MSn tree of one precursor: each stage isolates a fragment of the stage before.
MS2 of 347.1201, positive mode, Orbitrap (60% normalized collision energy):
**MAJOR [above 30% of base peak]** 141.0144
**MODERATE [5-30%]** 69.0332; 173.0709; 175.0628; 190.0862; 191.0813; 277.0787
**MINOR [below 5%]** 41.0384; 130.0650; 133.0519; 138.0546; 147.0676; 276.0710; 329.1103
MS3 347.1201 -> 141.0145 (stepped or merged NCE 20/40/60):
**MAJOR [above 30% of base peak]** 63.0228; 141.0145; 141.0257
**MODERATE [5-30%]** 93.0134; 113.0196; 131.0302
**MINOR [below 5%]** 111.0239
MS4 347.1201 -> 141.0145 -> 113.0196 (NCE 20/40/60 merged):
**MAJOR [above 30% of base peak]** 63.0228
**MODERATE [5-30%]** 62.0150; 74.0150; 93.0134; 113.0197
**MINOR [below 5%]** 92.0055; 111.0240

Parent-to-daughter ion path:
C18H17F2N2O3+ -(C11H14N2O2)-> C7H3F2O+ -(CO)-> C6H3F2+
adduct: [M+H]+
formula: C18H16F2N2O3
smiles: COc1ccc(NC(=O)c2c(F)cccc2F)cc1N1CCCC1=O
